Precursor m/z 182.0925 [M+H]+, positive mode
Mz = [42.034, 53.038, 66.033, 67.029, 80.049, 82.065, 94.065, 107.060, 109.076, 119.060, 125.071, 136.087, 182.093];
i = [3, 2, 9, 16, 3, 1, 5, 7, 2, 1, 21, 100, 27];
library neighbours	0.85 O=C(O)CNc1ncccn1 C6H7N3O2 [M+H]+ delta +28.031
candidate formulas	C8H11N3O2 (+0.5 ppm)
formula	C8H11N3O2
fragments	136.087 C7H10N3+, 107.060 C6H7N2+, 42.034 C2H4N+
smiles	Cc1cc(C)nc(NCC(=O)O)n1
instrument	Orbitrap ID-X
collision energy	stepped or merged NCE 20/30/60
